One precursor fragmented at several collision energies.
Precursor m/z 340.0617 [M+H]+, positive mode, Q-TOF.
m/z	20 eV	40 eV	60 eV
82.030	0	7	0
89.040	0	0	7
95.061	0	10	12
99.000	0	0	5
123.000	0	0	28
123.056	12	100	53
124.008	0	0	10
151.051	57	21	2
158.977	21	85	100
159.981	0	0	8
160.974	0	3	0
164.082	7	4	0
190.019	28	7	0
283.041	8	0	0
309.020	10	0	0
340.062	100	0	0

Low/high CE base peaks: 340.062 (C15H16Cl2N3O2+) / 158.977 (C7H5Cl2+).
Fragment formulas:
190.019 C8H10Cl2N+, 158.977 C7H5Cl2+, 151.051 C7H7N2O2+, 124.008 C7H5Cl+, 123.056 C6H7N2O+, 123.000 C7H4Cl+, 95.061 C5H7N2+
Write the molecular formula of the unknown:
C15H15Cl2N3O2
Compound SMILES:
c1(CN(C)C(=O)c2nc(C)c(C)[nH]c2=O)cc(Cl)cc(Cl)c1
What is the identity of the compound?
N-[(3,5-dichlorophenyl)methyl]-N,5,6-trimethyl-3-oxo-3,4-dihydropyrazine-2-carboxamide
